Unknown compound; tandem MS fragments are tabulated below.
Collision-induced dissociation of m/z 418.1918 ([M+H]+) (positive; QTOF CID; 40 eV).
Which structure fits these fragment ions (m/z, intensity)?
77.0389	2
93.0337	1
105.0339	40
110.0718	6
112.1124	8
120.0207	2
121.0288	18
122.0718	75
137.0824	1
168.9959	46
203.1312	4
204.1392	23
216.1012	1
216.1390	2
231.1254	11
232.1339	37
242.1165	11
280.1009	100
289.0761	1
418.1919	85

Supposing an [M+H]+ ion, M works out to 418.1918 - 1.0073 = 417.1845 Da.
Of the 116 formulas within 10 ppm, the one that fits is C20H27N5O3S (+2.5 ppm, RDBE 10).
Observed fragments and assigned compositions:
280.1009 C14H18NO3S+, loss of C6H10N4
168.9959 C7H5O3S+, loss of C13H23N5
122.0718 C6H8N3+, loss of C14H20N2O3S
112.1124 C7H14N+, loss of C13H14N4O3S
105.0339 C7H5O+, loss of C13H23N5O2S; benzoyl
Parts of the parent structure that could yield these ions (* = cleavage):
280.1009 *C(=O)c1cccc(S(=O)(=O)N2CC(C)CC(C)C2)c1
168.9959 *C(=O)c1cccc(S(*)(=O)=O)c1
122.0718 *Cc1nnc2n1CCC2
112.1124 *N1CC(C)CC(C)C1
Formula C20H27N5O3S - structure CC1CC(C)CN(S(=O)(=O)c2cccc(C(=O)NCc3nnc4n3CCC4)c2)C1.
Mirror-image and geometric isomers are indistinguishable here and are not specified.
